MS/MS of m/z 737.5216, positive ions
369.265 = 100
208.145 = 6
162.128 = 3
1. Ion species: [2M+H]+
2. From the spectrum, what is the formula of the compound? C22H32N4O
3. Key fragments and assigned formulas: 369.265 C22H33N4O+; 208.145 C11H18N3O+
4. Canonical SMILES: Cc1ccc(CC2CN(C(=O)Nc3cnn(CC(C)C)c3C(C)C)C2)cc1
5. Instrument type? Bruker timsTOF Pro 2
6. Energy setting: 40 eV
7. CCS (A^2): 290.9
